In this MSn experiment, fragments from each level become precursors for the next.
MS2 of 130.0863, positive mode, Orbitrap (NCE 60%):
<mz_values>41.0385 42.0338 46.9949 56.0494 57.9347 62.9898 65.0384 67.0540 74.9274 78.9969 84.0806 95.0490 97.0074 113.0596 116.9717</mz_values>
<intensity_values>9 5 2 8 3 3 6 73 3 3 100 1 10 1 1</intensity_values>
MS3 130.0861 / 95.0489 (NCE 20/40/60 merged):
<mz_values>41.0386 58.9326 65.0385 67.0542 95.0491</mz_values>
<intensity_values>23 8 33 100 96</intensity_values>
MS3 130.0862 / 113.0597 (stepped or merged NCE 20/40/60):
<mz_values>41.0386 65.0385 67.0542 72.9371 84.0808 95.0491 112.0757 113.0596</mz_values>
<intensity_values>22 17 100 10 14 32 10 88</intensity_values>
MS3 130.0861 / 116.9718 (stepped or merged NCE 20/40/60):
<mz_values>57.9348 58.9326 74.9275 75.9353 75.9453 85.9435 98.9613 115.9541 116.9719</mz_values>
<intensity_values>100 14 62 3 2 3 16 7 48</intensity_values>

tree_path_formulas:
C6H12NO2+, minus H5NO gives C6H7O+
C6H12NO2+, minus H3N gives C6H9O2+
adduct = [M+H]+
formula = C6H11NO2
np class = Amino acids and Peptides; Small peptides
smiles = NC1(C(=O)O)CCCC1
name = cycloleucine
